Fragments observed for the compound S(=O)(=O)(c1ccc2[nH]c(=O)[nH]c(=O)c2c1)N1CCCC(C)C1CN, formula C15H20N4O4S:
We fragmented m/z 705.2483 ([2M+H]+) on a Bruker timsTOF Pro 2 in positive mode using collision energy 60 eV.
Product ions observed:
strong (>30%): 336.1010 [C15H18N3O4S+]
medium (5-30%): 113.1180 [C7H15N+] 110.0976 [C7H12N+]
CCS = 257.2
